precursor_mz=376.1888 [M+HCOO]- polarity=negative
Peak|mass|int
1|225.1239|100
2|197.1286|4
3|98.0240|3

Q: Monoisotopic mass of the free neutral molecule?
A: 331.1896
Q: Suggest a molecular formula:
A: C18H25N3O3
Q: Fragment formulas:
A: 225.1239 C11H17N2O3-, 197.1286 C10H17N2O2-
Q: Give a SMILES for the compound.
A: O=C(NCCCN1CCOCC1)C1CC(=O)N(c2ccccc2)C1
Q: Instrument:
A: Bruker timsTOF Pro 2
Q: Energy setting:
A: stepped 20/40/60 eV
Q: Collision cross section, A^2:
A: 195.6
